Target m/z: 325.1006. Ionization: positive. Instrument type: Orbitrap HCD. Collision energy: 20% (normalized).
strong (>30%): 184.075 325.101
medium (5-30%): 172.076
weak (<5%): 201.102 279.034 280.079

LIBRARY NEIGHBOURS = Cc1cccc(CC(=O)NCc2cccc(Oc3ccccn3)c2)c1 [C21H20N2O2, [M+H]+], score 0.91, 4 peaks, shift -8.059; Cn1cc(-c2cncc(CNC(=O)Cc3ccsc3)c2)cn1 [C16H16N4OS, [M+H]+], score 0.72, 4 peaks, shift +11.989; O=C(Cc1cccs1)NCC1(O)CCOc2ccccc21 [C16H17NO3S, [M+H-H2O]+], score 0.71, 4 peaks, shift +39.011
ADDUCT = [M+H]+
NEUTRAL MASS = 324.0932
FORMULA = C18H16N2O2S
FRAGMENTS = 201.102 C12H13N2O+; 184.075 C12H10NO+; 172.076 C11H10NO+
SMILES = O=C(Cc1ccsc1)NCc1cccnc1Oc1ccccc1
NAME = N-[(2-PHENOXYPYRIDIN-3-YL)METHYL]-2-(THIOPHEN-3-YL)ACETAMIDE
